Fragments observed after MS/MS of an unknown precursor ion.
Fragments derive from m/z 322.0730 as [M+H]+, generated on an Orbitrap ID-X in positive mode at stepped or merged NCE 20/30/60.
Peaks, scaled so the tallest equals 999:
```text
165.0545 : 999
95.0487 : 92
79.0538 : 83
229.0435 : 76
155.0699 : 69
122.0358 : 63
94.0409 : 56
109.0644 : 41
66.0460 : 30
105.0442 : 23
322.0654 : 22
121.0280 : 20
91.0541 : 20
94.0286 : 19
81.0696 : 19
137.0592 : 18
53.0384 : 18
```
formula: C15H15NO5S
smiles: COC(=O)c1sccc1NC(=O)c1ccc(OC)c(OC)c1
